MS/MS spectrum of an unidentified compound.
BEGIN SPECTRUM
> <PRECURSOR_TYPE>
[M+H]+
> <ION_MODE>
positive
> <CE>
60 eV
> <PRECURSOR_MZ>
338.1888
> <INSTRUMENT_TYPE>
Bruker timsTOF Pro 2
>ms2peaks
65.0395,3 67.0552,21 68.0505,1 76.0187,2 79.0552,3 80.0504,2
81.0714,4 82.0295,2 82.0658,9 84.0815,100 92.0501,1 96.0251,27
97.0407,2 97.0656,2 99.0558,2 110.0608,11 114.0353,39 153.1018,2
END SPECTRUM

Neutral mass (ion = [M+H]+): 338.1888 - 1.0073 = 337.1815 Da.
formula_candidates=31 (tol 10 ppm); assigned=C17H24FN3O3; error=+4.0 ppm; rdbe=7
Diagnostic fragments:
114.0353 C5H5FNO+, loss of C12H20N2O2
96.0251 C5H3FN+, loss of C12H22N2O3
84.0815 C5H10N+, loss of C12H15FN2O3; tetrahydropyridinium (piperidine type)
82.0658 C5H8N+, loss of C12H17FN2O3
67.0552 C5H7+, loss of C12H18FN3O3
Which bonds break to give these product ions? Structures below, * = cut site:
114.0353 *Oc1ncccc1F
96.0251 *c1ncccc1F
84.0815 *C1CCN(*)CC1
82.0658 *C1CCN(*)CC1
Candidate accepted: CC1(C)COCC1NC(=O)N1CCC(Oc2ncccc2F)CC1, C17H24FN3O3.
